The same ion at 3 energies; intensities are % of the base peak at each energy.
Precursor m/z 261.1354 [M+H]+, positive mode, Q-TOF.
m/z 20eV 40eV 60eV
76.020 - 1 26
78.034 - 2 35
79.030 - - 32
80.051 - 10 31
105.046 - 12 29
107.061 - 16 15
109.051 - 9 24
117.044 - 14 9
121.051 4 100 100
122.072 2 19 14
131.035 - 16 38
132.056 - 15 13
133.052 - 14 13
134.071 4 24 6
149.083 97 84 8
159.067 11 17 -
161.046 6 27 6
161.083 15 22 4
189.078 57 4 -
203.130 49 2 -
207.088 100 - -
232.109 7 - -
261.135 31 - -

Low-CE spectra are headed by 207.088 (C9H11N4O2+); high-CE spectra are headed by 121.051 (C5H5N4+).
Fragments	207.088 C9H11N4O2+, 203.130 C11H15N4+, 189.078 C9H9N4O+, 161.083 C8H9N4+, 161.046 C7H5N4O+, 159.067 C8H7N4+, 149.083 C7H9N4+, 134.071 C7H8N3+
Formula	C13H16N4O2
Smiles	N#Cc1c(C2CC2)n[nH]c1NC(=O)COCC1CC1
